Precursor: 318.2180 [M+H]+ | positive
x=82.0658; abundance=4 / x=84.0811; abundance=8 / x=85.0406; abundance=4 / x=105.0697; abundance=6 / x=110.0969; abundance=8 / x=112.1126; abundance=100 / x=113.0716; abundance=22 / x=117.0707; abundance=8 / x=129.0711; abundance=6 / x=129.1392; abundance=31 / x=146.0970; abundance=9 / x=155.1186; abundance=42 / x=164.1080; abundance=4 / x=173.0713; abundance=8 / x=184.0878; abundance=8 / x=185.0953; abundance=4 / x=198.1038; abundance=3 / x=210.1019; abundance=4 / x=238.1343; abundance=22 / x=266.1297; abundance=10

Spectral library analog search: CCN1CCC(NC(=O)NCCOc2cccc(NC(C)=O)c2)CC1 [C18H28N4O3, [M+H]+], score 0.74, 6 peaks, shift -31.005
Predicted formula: C18H27N3O2
Major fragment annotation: 238.1343 C15H16N3+, 173.0713 C10H9N2O+, 155.1186 C8H15N2O+, 146.0970 C10H12N+, 129.1392 C7H17N2+, 117.0707 C9H9+, 113.0716 C5H9N2O+, 112.1126 C7H14N+
What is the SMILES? CCN1CC(C)C(NC(=O)NCC2Cc3ccccc3CO2)C1
MS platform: Bruker timsTOF Pro 2
CE: 40 eV
CCS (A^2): 178.5
